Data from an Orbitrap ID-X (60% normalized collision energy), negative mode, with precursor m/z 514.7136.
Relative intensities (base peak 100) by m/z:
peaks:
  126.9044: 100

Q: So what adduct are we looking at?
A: [M-H]-
Q: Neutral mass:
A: 515.7216
Q: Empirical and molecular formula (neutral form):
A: C7H3I3O3
Q: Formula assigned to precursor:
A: C7H2I3O3-
Q: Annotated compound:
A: 3-Hydroxy-2,4,6-triiodobenzoic acid
Q: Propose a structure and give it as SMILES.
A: Oc1c(I)cc(I)c(C(=O)O)c1I
